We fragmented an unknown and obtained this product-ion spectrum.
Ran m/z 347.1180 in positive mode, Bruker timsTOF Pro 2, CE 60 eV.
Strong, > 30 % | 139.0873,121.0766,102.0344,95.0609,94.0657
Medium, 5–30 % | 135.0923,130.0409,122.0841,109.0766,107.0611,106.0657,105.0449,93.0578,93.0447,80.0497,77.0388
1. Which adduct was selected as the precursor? [M+H]+
2. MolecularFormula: C16H18N4O3S
3. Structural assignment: Cn1cc(C2CN(S(=O)(=O)c3ccccc3C#N)CC2CO)cn1
4. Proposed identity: 2-{[(3S,4R)-3-(hydroxymethyl)-4-(1-methyl-1H-pyrazol-4-yl)pyrrolidin-1-yl]sulfonyl}benzonitrile
